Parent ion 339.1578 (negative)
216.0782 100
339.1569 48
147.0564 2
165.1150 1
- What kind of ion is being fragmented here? [M-H]-
- What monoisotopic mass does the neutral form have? 340.1648
- Formula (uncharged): C17H20N6O2
- Identify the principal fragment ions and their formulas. 216.0782 C11H10N3O2-
- Identify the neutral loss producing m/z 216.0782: C6H9N3
- Annotation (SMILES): Cc1ccc(-c2cc(C(=O)N3CCn4c(nnc4C(C)C)C3)[nH]n2)o1
- Can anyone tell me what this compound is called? 3-(5-methylfuran-2-yl)-5-[3-(propan-2-yl)-5H,6H,7H,8H-[1,2,4]triazolo[4,3-a]pyrazine-7-carbonyl]-1H-pyrazole
- Instrument: Bruker timsTOF Pro 2
- Which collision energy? 20 eV
- CCS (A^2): 194.0
